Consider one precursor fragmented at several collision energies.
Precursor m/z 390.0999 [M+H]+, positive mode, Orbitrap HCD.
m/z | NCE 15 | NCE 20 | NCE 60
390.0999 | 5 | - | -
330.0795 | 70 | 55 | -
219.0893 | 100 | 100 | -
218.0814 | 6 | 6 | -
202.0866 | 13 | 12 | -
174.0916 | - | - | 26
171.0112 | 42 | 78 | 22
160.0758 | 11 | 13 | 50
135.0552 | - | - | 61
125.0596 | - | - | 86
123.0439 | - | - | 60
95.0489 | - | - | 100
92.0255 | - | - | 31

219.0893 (C12H13NO3+) is most intense at low collision energy but is overtaken by 95.0489 (C6H7O+) at high collision energy.
fragments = 330.0795 C17H16NO4S+; 219.0893 C12H13NO3+; 202.0866 C12H12NO2+; 174.0916 C11H12NO+; 171.0112 C7H7O3S+; 160.0758 C10H10NO+; 95.0489 C6H7O+; 92.0255 C6H4O+
formula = C19H19NO6S
class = Organoheterocyclic compounds > Indoles and derivatives > Indolyl carboxylic acids and derivatives
smiles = COc1ccc(S(=O)(=O)n2cc(CCC(=O)O)c3cc(OC)ccc32)cc1
name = Indeglitazar
